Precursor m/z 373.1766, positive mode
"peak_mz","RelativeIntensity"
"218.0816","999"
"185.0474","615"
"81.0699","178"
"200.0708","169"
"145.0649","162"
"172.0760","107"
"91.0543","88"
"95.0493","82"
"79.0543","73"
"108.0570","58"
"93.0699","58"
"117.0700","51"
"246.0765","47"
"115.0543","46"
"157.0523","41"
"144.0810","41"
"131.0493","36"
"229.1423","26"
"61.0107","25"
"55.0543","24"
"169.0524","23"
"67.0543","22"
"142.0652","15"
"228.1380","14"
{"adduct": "[M+H]+", "formula": "C20H24N2O5", "precursor_ion": "C20H25N2O5+", "smiles": "COc1cccc(Oc2ccc(C(=O)NC3(CCO)CCOCC3)nc2)c1", "name": "N-[4-(2-hydroxyethyl)oxan-4-yl]-5-(3-methoxyphenoxy)pyridine-2-carboxamide", "instrument": "Orbitrap ID-X", "collision_energy": "NCE 60"}
